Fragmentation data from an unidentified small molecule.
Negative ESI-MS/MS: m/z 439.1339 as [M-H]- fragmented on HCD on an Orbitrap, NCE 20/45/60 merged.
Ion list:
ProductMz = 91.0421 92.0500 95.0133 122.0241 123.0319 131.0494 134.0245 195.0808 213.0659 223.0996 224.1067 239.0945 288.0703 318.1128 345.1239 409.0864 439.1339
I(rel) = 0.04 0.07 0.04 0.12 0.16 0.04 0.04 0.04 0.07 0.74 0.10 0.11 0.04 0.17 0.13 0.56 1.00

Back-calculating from [M-H]-, 439.1339 + 1.0073 yields a neutral mass of 440.1412 Da.
Formula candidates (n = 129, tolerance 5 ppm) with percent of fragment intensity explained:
C13H20ClF3N10O2 +0.1 ppm, 100%
C16H24N8O3S2 -0.2 ppm, 100%
C21H18F2N6O3 +0.8 ppm, 100%
C23H24N2O5S +1.3 ppm, 100%
Explained-intensity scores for C23H24N2O5S and C16H24N8O3S2 are indistinguishable; the molecular formula is C23H24N2O5S (+1.3 ppm, RDBE 13).
Main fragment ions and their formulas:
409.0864 C21H17N2O5S-, loss of C2H6
224.1067 C15H14NO-, loss of C8H9NO4S
131.0494 C9H7O-, loss of C14H16N2O4S
92.0500 C6H6N-, loss of C17H17NO5S
91.0421 C6H5N-, loss of C17H18NO5S
Portions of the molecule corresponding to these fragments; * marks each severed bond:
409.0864 *Oc1ccc(O*)c(NS(=O)(=O)c2ccc(NC(=O)CCc3ccccc3)cc2)c1
224.1067 *c1ccc(NC(=O)CCc2ccccc2)cc1
131.0494 *C(=O)CCc1ccccc1
92.0500 *Nc1ccc(*)cc1
Best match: COc1ccc(OC)c(NS(=O)(=O)c2ccc(NC(=O)CCc3ccccc3)cc2)c1 [C23H24N2O5S]
